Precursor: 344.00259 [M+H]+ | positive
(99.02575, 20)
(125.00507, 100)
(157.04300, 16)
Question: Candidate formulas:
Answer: C7H10Cl2F3N3O5 (+1.0 ppm), C13H11Cl2N3O2S (+1.2 ppm), C16H4ClF2N3O2 (-2.0 ppm), C7H6ClF3N7O2P (-2.4 ppm), C9H10ClNO11 (+3.1 ppm); 53 CHNOPSFCl formulas within 5 ppm
Question: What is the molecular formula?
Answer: C13H11Cl2N3O2S
Question: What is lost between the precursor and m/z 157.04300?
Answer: C7H3Cl2NO
Question: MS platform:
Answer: Orbitrap ID-X
Question: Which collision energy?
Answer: NCE 30
